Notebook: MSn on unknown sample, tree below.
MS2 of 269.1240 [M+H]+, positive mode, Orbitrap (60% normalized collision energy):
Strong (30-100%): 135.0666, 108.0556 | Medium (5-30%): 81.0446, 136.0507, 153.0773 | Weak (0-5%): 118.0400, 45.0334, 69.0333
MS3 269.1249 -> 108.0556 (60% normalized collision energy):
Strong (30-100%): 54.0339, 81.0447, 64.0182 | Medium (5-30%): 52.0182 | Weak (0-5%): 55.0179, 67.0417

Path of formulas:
C11H17N4O4+ -(C6H11NO4)-> C5H6N3+
Question: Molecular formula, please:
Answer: C11H16N4O4
Question: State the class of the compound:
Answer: Organoheterocyclic compounds / Imidazodiazepines
Question: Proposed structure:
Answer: OCC1OC(n2cnc3c2NC=NCC3O)CC1O
Question: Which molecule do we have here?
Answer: pentostatin
Question: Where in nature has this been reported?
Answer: Streptomyces antibioticus, Aspergillus nidulans
